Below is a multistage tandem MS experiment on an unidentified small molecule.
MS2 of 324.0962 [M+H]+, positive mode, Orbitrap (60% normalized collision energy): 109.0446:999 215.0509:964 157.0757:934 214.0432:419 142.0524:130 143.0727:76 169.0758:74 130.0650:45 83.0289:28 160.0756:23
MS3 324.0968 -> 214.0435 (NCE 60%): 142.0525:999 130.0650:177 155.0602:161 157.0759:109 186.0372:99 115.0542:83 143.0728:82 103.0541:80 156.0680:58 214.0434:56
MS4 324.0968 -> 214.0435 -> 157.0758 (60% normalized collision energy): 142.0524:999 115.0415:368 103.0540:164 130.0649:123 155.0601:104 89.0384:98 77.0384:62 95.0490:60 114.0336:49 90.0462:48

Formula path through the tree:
C18H15FN3S+ -(C7H7F)-> C11H8N3S+
Q: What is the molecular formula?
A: C18H14FN3S
Q: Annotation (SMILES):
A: Cc1cc2nnc(SCc3ccccc3F)n2c2ccccc12
